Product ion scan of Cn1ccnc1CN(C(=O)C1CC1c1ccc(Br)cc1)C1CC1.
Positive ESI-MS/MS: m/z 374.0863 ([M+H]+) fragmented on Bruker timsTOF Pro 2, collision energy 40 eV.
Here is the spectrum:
large (30-100%) at m/z 95.0606 [C5H7N2+] 144.0576 [C8H6N3+].
medium (5-30%) at m/z 152.1189 [C8H14N3+].
small (0-5%) at m/z 116.0626 [C9H8+] 83.0605 [C4H7N2+].
